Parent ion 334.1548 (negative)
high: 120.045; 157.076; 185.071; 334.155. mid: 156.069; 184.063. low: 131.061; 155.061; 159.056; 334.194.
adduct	[M-H]-
neutral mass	335.1634
candidate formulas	C12H25N5O4S (-1.9 ppm), C13H26FN5S2 (+2.1 ppm), C20H21N3O2 (-3.9 ppm), C11H23FN7O2P (-4.2 ppm); 19 CHNOPSFCl formulas within 5 ppm
formula	C20H21N3O2
smiles	CCOc1ccc(N2CC(c3nc4ccc(C)cc4[nH]3)CC2=O)cc1
instrument	Orbitrap ID-X
collision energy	stepped or merged NCE 20/45/60
